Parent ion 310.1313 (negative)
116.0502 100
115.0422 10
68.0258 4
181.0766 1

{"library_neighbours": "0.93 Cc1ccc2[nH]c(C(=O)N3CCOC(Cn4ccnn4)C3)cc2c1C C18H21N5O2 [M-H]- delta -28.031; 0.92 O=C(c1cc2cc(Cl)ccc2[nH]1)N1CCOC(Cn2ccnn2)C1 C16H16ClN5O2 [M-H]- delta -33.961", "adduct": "[M-H]-", "formula": "C16H17N5O2", "rdbe": "11", "smiles": "O=C(c1cc2ccccc2[nH]1)N1CCOC(Cn2ccnn2)C1", "name": "2-{2-[(1H-1,2,3-triazol-1-yl)methyl]morpholine-4-carbonyl}-1H-indole", "instrument": "Bruker timsTOF Pro 2", "collision_energy": "60 eV", "ccs": "170.5"}
